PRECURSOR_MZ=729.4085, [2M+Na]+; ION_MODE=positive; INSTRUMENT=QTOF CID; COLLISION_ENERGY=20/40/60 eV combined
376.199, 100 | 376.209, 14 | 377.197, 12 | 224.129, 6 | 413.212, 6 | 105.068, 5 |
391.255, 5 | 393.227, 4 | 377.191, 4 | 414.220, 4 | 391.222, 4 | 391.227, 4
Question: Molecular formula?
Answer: C21H27N3O2
Question: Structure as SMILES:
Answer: c1ccc(COC)cc1CNCC1CC(=O)N(CC)C1c1cccnc1
